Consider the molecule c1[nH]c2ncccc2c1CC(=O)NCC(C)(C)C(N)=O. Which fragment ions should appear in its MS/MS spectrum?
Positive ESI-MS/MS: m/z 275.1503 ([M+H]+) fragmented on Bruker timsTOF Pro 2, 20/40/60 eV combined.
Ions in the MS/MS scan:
275.1503 (4) | 258.1244 (35) | 230.1285 (22) | 188.0826 (6) | 159.0556 (23) | 131.0608 (100) | 104.0496 (9) | 72.0803 (3)
Collision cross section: 171.0
